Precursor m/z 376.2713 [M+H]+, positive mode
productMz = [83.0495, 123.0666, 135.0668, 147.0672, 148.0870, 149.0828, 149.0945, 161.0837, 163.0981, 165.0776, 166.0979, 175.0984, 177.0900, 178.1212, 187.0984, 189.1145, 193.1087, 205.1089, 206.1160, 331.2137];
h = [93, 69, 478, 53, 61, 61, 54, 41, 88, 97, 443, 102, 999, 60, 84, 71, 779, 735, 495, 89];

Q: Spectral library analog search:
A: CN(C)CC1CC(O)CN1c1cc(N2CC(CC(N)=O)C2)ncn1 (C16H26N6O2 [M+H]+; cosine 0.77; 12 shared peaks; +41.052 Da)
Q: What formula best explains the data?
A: C20H33N5O2
Q: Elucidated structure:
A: CN(C)CC1CC(O)CN1c1cc(NCC(C)(C)C2=CCOCC2)ncn1
Q: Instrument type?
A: Bruker timsTOF Pro 2
Q: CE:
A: 60 eV
Q: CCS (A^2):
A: 199.2
